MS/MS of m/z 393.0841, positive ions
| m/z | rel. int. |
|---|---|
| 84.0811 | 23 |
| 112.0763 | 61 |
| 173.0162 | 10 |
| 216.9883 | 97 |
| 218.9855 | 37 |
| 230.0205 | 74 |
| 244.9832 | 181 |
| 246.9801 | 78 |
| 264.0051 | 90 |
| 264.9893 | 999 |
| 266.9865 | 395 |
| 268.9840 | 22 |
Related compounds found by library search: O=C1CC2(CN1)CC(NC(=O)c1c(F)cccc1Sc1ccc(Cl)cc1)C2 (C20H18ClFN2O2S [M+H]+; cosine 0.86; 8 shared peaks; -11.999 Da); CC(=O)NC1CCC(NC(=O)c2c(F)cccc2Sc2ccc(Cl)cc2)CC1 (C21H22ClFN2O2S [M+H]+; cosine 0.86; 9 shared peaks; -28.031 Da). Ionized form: [M+H]+. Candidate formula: C19H18ClFN2O2S. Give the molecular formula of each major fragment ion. 264.9893 C13H7ClFOS+, 264.0051 C13H8ClFNS+, 112.0763 C6H10NO+. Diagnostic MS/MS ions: 84.0811 = tetrahydropyridinium (piperidine type). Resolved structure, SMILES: CC1CCNC(=O)C1NC(=O)c1c(F)cccc1Sc1ccc(Cl)cc1. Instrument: Bruker timsTOF Pro 2. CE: 40 eV. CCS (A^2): 182.7.
